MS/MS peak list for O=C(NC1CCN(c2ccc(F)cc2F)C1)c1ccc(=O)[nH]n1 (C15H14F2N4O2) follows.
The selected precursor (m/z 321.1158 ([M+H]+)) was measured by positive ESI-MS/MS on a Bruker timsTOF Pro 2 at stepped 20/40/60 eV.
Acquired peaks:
(321.118 100%) (182.078 38%) (140.032 38%) (142.047 18%) (113.021 7%) (180.067 6%) (95.029 5%) (123.020 4%) (120.025 4%) (148.031 3%) (127.036 3%) (154.047 3%)
